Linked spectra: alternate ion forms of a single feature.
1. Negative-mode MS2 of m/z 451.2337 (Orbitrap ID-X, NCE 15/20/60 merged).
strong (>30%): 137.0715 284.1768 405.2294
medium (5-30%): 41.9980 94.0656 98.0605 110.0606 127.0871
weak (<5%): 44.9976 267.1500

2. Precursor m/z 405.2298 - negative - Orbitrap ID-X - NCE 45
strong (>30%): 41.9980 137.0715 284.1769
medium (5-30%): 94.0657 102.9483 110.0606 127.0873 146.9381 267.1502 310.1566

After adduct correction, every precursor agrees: 406.2355 from 451.2337 as [M+HCOO]-, 406.2371 from 405.2298 as [M-H]-.
formula	C24H30N4O2
fragments	from the [M+HCOO]- precursor, 405.2294 C24H29N4O2-; 284.1768 C17H22N3O-; 137.0715 C7H9N2O-; 127.0871 C6H11N2O-; 94.0656 C6H8N-
smiles	c1[nH]c2ccc(C)cc2c1CCNC(=O)C1CCCN(C(=O)c2[nH]c(C)cc2C)C1
name	1-(3,5-DIMETHYL-1H-PYRROLE-2-CARBONYL)-N-[2-(5-METHYL-1H-INDOL-3-YL)ETHYL]PIPERIDINE-3-CARBOXAMIDE
